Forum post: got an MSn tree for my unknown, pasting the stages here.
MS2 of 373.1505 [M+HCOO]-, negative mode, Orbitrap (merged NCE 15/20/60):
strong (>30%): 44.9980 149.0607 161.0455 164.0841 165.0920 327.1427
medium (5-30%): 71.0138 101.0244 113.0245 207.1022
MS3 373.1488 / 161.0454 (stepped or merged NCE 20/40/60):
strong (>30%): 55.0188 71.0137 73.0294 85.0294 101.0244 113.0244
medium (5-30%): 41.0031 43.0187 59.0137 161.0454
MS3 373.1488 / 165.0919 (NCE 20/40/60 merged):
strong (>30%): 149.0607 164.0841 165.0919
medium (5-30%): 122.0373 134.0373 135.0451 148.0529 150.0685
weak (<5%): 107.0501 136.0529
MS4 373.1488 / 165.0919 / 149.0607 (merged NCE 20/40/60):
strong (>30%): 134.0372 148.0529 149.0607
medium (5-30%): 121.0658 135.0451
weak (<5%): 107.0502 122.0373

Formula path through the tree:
C17H25O9-, minus C11H16O4 gives C6H9O5-
C17H25O9-, minus C7H12O7 gives C10H13O2-, minus CH4 gives C9H9O2-
- Formula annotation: C16H24O7
- Name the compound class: Organooxygen compounds / Carbohydrates and carbohydrate conjugates
- Inferred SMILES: Cc1cc(O)c(C(C)C)cc1OC1OC(CO)C(O)C(O)C1O
- Chemical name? Zataroside B
